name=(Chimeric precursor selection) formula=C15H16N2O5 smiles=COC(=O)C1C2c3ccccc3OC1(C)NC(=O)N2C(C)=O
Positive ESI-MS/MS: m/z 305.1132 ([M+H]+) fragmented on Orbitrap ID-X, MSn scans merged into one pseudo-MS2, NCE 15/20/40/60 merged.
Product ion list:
{65.0385/40 [C5H5+] 89.0384/87 [C7H5+] 95.0127/36 [C5H3O2+] 103.0541/28 [C8H7+] 115.0541/784 [C9H7+] 137.0345/39 [C6H5N2O2+] 143.0490/223 [C10H7O+] 146.0599/29 [C9H8NO+] 161.0596/32 [C10H9O2+] 169.0607/43 [C7H9N2O3+] 171.0440/754 [C11H7O2+] 188.0705/999 [C11H10NO2+] 203.0702/671 [C12H11O3+] 231.0764/437 [C12H11N2O3+] 262.1074/39 [C14H16NO4+] 263.1025/295 [C13H15N2O4+]}
